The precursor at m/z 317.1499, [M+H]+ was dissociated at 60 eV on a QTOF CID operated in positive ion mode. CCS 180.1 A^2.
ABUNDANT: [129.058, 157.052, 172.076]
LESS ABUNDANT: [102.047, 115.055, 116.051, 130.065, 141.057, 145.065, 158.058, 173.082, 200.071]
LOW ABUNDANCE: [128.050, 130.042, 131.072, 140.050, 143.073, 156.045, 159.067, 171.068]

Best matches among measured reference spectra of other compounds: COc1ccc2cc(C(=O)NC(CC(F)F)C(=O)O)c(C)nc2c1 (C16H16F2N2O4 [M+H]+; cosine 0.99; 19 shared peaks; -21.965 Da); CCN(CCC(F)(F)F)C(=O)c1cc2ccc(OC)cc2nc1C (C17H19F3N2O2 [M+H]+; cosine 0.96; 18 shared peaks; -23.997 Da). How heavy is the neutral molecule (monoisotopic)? 316.1423. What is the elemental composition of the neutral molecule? C17H20N2O4. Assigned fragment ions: 200.071 C12H10NO2+, 172.076 C11H10NO+, 157.052 C10H7NO+, 141.057 C10H7N+, 129.058 C9H7N+. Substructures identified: carboxylic acid; amide; methoxy; benzene ring; pyridine. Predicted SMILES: COc1ccc2cc(C(=O)NC(C(=O)O)C(C)C)c(C)nc2c1.
